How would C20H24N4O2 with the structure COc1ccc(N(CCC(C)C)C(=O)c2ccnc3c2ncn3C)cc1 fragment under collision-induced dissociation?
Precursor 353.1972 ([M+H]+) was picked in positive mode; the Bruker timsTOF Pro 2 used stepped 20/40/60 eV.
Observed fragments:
Tall (> 30 %): 132.0563 [C7H6N3+]; 160.0515 [C8H6N3O+]; 353.1982 [C20H25N4O2+]
Medium (5–30 %): 91.0298; 105.0456; 335.1875 [C20H23N4O+]
Short (≤ 5 %): 78.0348; 136.0765 [C8H10NO+]; 150.0670; 178.0622; 265.1092 [C15H13N4O+]; 267.1251 [C15H15N4O+]
Collision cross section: 190.2
